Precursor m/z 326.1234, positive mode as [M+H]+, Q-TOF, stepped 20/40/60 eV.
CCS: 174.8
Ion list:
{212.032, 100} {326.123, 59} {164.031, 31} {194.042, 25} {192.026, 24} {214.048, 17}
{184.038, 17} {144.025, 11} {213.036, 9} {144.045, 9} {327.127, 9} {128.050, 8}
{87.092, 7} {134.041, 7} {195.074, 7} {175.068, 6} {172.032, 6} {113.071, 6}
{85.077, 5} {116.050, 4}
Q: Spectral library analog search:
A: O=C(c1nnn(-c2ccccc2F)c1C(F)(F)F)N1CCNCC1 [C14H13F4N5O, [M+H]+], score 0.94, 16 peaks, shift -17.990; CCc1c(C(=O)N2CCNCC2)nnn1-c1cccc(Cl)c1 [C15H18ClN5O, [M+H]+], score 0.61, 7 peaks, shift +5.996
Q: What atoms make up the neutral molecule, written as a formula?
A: C14H14F3N5O
Q: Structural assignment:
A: O=C(c1nnn(-c2ccccc2)c1C(F)(F)F)N1CCNCC1
